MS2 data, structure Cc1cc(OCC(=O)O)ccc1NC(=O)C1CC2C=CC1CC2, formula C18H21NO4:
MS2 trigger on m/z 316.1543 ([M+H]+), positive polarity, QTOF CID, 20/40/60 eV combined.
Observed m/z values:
+++ >30%:
93.0579 [C6H7N+]	180.0661 [C9H10NO3+]	316.1552 [C18H22NO4+]
++ 5-30%:
77.0392 [C6H5+]	79.0547 [C6H7+]	109.1017 [C8H13+]	121.0525 [C7H7NO+]	122.0604 [C7H8NO+]	134.0605 [C8H8NO+]	136.0764 [C8H10NO+]	208.0609 [C10H10NO4+]	236.0920 [C12H14NO4+]	270.1497 [C17H20NO2+]
+ <5%:
91.0547 [C7H7+]	107.0859 [C8H11+]	108.0823 [C7H10N+]	160.0763 [C10H10NO+]	190.0868 [C11H12NO2+]	242.1546 [C16H20NO+]
